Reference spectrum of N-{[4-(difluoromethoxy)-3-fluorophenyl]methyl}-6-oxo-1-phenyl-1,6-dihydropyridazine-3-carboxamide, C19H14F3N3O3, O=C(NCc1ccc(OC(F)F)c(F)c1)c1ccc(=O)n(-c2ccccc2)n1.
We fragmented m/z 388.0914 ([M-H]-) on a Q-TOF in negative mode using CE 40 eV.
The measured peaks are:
mass_to_charge: 171.057 | abundance: 100 | ion: C10H7N2O- / mass_to_charge: 201.067 | abundance: 46 | ion: C11H9N2O2- / mass_to_charge: 218.050 | abundance: 37 / mass_to_charge: 269.055 | abundance: 17 / mass_to_charge: 161.022 | abundance: 10 | ion: C7H4F3O- / mass_to_charge: 173.073 | abundance: 9 / mass_to_charge: 146.061 | abundance: 8 / mass_to_charge: 82.030 | abundance: 5 / mass_to_charge: 92.051 | abundance: 4 / mass_to_charge: 157.075 | abundance: 4 | ion: C10H9N2- / mass_to_charge: 200.060 | abundance: 3 | ion: C11H8N2O2- / mass_to_charge: 294.081 | abundance: 3 / mass_to_charge: 136.019 | abundance: 3 / mass_to_charge: 144.046 | abundance: 2 / mass_to_charge: 118.030 | abundance: 2 | ion: C7H4NO-
Collision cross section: 193.5
